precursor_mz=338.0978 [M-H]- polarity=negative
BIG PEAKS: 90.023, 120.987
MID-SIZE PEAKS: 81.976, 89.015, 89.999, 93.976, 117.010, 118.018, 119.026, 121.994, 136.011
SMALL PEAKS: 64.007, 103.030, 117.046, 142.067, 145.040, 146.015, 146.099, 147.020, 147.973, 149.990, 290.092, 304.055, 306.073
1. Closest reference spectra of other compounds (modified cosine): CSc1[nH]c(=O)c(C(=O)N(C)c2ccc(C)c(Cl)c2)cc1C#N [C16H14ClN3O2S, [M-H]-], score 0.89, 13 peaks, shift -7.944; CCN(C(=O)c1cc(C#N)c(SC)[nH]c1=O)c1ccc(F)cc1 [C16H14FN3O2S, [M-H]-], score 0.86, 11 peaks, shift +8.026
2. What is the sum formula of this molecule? C18H17N3O2S
3. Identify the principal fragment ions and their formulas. 120.987 C5HN2S-, 90.023 C5H2N2-, 89.015 C5HN2-
4. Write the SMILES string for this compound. CSc1[nH]c(=O)c(C(=O)N2CCCc3cc(C)ccc32)cc1C#N
5. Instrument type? Bruker timsTOF Pro 2
6. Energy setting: 60 eV
7. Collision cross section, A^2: 182.2
